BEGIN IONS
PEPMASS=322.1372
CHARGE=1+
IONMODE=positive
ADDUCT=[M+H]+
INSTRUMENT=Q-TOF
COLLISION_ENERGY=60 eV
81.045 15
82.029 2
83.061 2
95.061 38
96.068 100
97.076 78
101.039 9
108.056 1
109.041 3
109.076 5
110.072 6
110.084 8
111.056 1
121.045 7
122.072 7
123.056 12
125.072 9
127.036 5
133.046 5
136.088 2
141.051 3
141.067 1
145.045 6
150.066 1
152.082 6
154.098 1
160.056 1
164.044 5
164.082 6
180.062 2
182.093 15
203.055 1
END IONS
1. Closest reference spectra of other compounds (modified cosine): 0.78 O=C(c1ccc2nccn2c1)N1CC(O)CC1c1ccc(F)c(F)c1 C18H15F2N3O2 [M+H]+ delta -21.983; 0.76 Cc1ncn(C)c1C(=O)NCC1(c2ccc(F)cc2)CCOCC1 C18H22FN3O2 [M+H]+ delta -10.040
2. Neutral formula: C16H17F2N3O2
3. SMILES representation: Cc1ncc(C(=O)N2CC(O)CC2c2cc(F)ccc2F)n1C
4. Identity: 5-(2,5-difluorophenyl)-1-(1,2-dimethyl-1H-imidazole-5-carbonyl)pyrrolidin-3-ol
